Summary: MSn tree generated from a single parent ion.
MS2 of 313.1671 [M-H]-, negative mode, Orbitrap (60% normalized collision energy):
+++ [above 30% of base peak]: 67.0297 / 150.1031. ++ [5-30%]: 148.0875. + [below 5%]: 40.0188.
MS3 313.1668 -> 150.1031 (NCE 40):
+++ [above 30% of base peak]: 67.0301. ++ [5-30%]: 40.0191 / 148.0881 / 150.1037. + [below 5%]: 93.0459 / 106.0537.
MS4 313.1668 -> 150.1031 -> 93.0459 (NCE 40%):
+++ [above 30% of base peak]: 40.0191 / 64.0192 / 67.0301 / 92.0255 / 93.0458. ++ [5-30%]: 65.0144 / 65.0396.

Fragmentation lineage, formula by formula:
C17H21N4O2- -(C9H9NO2)-> C8H12N3- -(C3H7N)-> C5H5N2-
Which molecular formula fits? C17H22N4O2. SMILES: c1ccc(NC(=O)N2CCCCC2c2ccn[nH]2)cc1COC.
